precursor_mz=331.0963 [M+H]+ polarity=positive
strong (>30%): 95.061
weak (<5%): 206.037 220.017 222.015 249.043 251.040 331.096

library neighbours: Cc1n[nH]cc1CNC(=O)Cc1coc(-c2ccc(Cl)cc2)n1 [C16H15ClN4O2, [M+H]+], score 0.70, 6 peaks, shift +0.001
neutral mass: 330.0884
formula: C16H15ClN4O2
groups: amide, benzene ring, pyrazole, aryl chloride
smiles: C(C(=O)NCc1cnn(C)c1)c1coc(-c2ccc(Cl)cc2)n1
name: 2-[2-(4-chlorophenyl)-1,3-oxazol-4-yl]-N-[(1-methyl-1H-pyrazol-4-yl)methyl]acetamide
instrument: Bruker timsTOF Pro 2
collision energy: 20 eV
ccs: 184.4
